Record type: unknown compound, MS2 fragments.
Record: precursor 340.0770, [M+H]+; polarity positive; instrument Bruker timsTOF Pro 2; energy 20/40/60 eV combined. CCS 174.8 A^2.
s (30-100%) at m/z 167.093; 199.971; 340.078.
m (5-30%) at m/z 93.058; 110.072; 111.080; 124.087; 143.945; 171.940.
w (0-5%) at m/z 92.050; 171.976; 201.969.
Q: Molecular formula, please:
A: C13H18BrN5O
Q: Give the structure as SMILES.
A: CCn1cc(Br)cc1C(=O)NCC(C)c1nncn1C
